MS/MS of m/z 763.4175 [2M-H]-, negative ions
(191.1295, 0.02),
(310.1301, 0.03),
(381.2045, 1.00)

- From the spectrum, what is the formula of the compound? C20H26N6O2
- Fragment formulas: 381.2045 C20H25N6O2-, 310.1301 C16H16N5O2-
- Top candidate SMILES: O=C(c1c[nH]c(C(=O)N2CCCC2)c1)N1CCCC(c2n[nH]c(C3CC3)n2)C1
- Instrument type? Bruker timsTOF Pro 2
- Collision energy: 40 eV
- CCS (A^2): 270.0
